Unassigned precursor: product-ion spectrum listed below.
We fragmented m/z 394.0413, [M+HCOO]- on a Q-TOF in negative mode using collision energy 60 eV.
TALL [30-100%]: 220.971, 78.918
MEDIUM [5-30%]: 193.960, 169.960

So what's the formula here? C15H16BrN3O2. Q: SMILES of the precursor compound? O=C(NCC1CCOC1)c1cnn(-c2ccc(Br)cc2)c1.
